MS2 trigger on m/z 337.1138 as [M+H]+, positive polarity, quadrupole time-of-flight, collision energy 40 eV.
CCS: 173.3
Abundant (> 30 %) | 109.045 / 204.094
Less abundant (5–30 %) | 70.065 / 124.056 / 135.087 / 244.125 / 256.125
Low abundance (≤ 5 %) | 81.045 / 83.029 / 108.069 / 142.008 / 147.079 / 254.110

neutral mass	336.1056
formula	C15H17FN4O2S
fragments	109.045 C7H6F+, 108.069 C6H8N2+, 70.065 C4H8N+
name	1-(3-fluorophenyl)-N-[6-(pyrrolidin-2-yl)pyridazin-3-yl]methanesulfonamide
smiles	S(=O)(=O)(Cc1cccc(F)c1)Nc1ccc(C2CCCN2)nn1
